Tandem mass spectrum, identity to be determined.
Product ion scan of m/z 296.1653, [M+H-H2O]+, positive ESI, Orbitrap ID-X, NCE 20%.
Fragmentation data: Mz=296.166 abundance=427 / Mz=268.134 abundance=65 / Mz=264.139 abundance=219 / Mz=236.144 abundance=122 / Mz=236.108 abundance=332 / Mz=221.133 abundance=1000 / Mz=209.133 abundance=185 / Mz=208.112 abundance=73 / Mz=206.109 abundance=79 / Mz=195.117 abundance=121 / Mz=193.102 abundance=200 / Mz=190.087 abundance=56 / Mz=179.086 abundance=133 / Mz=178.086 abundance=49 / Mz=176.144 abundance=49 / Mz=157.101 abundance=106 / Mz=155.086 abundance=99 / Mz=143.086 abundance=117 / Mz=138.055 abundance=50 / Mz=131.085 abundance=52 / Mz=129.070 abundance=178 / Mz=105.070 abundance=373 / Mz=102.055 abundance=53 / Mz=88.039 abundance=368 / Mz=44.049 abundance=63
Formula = C19H23NO3
Smiles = COC(=O)N1CCC2C1CCCC2(O)C#Cc1cccc(C)c1
Name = Mavoglurant
